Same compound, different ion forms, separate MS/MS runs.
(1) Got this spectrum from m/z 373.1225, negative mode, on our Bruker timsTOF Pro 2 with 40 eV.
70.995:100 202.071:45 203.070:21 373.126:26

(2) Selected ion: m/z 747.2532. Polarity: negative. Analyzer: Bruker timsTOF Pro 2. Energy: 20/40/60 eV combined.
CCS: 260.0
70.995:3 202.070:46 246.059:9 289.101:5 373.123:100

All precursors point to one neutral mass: 374.1298 from 373.1225 as [M-H]-, 374.1302 from 747.2532 as [2M-H]-.
FORMULA	C19H22N2O4S
FRAGMENTS	from the [M-H]- precursor, 202.071 C12H12NS-
SMILES	C1CN(C(=O)c2sc(-c3ccc(CC)cc3)nc2C)CC(CC(=O)O)O1
